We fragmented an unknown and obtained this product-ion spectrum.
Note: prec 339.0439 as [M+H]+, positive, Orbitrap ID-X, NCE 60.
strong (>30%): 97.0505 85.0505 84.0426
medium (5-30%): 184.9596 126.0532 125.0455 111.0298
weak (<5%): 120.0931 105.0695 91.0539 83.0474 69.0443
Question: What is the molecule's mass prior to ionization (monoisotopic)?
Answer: 338.0378
Question: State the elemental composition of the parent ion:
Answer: C13H16BrN4O2+
Question: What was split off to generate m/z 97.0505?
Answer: C10H11BrO2
Question: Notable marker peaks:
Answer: 91.0539 = benzyl/tropylium
Question: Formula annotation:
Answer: C13H15BrN4O2
Question: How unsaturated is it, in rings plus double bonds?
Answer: 8
Question: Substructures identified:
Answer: amide, benzene ring, aryl bromide
Question: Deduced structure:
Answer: CC(C)c1ccc(OCC(=O)Nc2ncn[nH]2)c(Br)c1
